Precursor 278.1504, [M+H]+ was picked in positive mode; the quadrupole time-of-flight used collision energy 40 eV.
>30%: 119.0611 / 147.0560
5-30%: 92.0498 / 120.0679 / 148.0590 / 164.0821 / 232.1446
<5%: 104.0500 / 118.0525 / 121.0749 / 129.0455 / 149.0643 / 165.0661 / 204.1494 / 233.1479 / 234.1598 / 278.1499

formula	C14H19N3O3
smiles	CC(C)CC(NC(=O)c1ccnc2c1CCN2)C(=O)O
